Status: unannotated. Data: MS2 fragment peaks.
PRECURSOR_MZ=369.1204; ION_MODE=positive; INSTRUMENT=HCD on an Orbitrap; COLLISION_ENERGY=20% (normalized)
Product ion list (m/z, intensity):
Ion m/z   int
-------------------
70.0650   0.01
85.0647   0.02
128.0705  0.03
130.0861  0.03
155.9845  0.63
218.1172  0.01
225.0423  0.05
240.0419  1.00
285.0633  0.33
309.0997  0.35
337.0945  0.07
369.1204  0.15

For [M+H]+ the neutral molecule weighs 369.1204 - 1.0073 = 368.1131.
formula_candidates=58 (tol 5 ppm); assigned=C17H21ClN2O5; error=-2.1 ppm; rdbe=8
Product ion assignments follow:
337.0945 C16H18ClN2O4+, loss of methanol (CH4O)
309.0997 C15H18ClN2O3+, loss of C2H4O2
285.0633 C12H14ClN2O4+, loss of C5H8O
240.0419 C11H11ClNO3+, loss of C6H11NO2
225.0423 C10H10ClN2O2+, loss of C7H12O3
155.9845 C6H3ClNO2+, loss of C11H19NO3
130.0861 C6H12NO2+, loss of C11H10ClNO3
Annotated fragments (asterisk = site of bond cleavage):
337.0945 *C(=O)C1CCCN1C(=O)c1cnc(OC2CCOCC2)c(Cl)c1
309.0997 *C1CCCN1C(=O)c1cnc(OC2CCOCC2)c(Cl)c1
285.0633 *Oc1ncc(C(=O)N2CCCC2C(=O)OC)cc1Cl
240.0419 *C(=O)c1cnc(OC2CCOCC2)c(Cl)c1
Output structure COC(=O)C1CCCN1C(=O)c1cnc(OC2CCOCC2)c(Cl)c1, formula C17H21ClN2O5.
